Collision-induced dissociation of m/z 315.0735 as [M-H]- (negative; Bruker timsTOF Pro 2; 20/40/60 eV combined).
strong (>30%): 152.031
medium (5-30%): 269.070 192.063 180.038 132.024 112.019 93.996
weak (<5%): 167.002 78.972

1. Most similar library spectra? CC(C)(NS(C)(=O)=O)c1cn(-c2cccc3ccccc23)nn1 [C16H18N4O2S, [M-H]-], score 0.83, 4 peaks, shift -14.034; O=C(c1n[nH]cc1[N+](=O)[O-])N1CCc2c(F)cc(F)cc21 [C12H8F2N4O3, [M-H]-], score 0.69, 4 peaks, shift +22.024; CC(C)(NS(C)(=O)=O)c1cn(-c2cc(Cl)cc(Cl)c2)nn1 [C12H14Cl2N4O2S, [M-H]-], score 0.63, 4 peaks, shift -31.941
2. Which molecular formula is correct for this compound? C12H14F2N4O2S
3. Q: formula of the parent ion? C12H13F2N4O2S-
4. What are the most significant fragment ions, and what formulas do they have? 269.070 C11H11F2N4S-, 180.038 C8H4F2N3-, 93.996 CH4NO2S-
5. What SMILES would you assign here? CC(C)(NS(C)(=O)=O)c1cn(-c2cccc(F)c2F)nn1
